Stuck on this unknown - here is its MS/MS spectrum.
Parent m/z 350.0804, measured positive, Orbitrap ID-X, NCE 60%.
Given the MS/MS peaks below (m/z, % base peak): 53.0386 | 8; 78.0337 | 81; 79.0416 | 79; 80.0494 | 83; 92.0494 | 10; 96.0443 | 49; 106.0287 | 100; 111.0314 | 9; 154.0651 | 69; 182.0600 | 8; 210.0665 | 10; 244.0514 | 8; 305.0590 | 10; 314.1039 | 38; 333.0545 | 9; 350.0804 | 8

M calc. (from [M+H]+): 350.0804 - 1.0073 = 349.0731 Da
Neutral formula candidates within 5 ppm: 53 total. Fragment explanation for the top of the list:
C18H12ClN5O +0.2 ppm, 98%
C17H12N5O2P +0.8 ppm, 93%
C13H9F2N7O3 -1.1 ppm, 93%
C10H16ClN7O3S +2.1 ppm, 100%
C15H13ClFN5O2 -3.0 ppm, 100%
Equal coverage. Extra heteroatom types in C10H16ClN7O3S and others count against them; C18H12ClN5O stands (+0.2 ppm, RDBE 15).
Working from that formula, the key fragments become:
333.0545 C18H10ClN4O+, loss of ammonia (H3N)
314.1039 C18H12N5O+, loss of hydrogen chloride (ClH)
106.0287 C6H4NO+, loss of C12H9ClN4
80.0494 C5H6N+, loss of C13H7ClN4O
79.0416 C5H5N+, loss of C13H8ClN4O
78.0337 C5H4N+, loss of C13H9ClN4O
Likely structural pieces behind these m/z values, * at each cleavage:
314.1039 *c1cc2nn(-c3ccccc3)nc2cc1NC(=O)c1cccnc1
106.0287 *C(=O)c1cccnc1
80.0494 *c1cccnc1
79.0416 *c1cccnc1
The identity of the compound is O=C(Nc1cc2nn(-c3ccccc3)nc2cc1Cl)c1cccnc1, formula C18H12ClN5O.
